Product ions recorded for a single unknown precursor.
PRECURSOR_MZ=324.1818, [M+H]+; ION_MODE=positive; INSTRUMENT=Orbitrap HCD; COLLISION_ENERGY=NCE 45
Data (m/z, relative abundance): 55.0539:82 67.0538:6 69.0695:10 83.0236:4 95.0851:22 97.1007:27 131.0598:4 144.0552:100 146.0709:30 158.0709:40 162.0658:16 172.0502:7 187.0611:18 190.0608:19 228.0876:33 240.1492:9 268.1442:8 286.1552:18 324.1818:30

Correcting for [M+H]+, the parent compound comes out at 324.1818 - 1.0073 = 323.1745 Da.
11 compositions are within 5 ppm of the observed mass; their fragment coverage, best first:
C18H21N5O -0.3 ppm, 92%
C15H22FN5O2 -3.8 ppm, 80%
C10H23ClFN9 -1.2 ppm, 47%
C14H26FNO6 +0.3 ppm, 44%
C18H29NS2 +1.2 ppm, 44%
Given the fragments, C18H21N5O is the most plausible formula (-0.3 ppm; RDBE 11).
Fragments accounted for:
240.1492 C15H18N3+, loss of C3H4N2O
228.0876 C11H10N5O+, loss of C7H12
158.0709 C9H8N3+, loss of C9H14N2O
146.0709 C8H8N3+, loss of C10H14N2O
144.0552 C8H6N3+, loss of C10H16N2O
97.1007 C7H13+, loss of C11H9N5O
95.0851 C7H11+, loss of C11H11N5O
69.0695 C5H9+, loss of C13H13N5O
55.0539 C4H7+, loss of C14H15N5O
Verdict: N-(CYCLOHEXYLMETHYL)-4-(5-METHYL-1,3,4-OXADIAZOL-2-YL)PHTHALAZIN-1-AMINE, formula C18H21N5O, SMILES Cc1nnc(-c2nnc(NCC3CCCCC3)c3ccccc23)o1.
